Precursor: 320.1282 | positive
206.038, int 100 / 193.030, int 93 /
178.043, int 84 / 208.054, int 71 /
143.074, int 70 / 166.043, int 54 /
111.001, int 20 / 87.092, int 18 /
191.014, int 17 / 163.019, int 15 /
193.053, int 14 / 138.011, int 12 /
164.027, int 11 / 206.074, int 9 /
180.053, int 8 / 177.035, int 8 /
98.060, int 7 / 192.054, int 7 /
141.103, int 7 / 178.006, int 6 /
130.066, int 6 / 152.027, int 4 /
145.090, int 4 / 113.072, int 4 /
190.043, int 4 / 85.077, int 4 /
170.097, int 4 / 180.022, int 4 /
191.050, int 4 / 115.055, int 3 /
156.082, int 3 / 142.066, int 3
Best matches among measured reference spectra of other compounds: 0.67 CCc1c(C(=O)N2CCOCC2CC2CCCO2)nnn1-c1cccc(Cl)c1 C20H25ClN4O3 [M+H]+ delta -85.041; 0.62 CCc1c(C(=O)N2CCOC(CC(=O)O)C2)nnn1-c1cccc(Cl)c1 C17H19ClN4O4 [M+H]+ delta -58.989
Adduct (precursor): [M+H]+
Which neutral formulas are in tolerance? C15H20F3NOS (-2.7 ppm), C14H23Cl2N3O (-2.8 ppm), C15H18ClN5O (+2.9 ppm), C14H19F2NO5 (-6.9 ppm); 48 CHNOPSFCl formulas within 10 ppm
Which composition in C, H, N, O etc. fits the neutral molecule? C15H18ClN5O
Give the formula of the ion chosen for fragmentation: C15H19ClN5O+
Fragmentation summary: 193.030 C8H6ClN4+; 191.014 C8H4ClN4+; 111.001 C6H4Cl+; 98.060 C5H8NO+; 87.092 C4H11N2+
What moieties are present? amide; secondary amine; benzene ring; piperazine; aryl chloride
Candidate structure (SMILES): CCc1c(C(=O)N2CCNCC2)nnn1-c1cccc(Cl)c1
MS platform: Bruker timsTOF Pro 2
Collision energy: 40 eV
CCS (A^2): 182.7
